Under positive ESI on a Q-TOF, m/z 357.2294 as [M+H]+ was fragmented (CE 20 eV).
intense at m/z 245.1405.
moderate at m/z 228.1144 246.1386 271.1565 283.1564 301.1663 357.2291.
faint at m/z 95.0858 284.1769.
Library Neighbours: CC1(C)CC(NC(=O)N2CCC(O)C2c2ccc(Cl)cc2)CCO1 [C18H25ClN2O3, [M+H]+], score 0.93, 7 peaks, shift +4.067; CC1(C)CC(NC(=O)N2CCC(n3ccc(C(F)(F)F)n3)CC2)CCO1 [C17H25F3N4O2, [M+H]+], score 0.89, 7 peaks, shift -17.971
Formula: C20H28N4O2
Rdbe: 9
Groups: amide; benzene ring
Smiles: Cc1nc(C(=O)NC2CCOC(C)(C)C2)nn1-c1ccccc1C(C)C
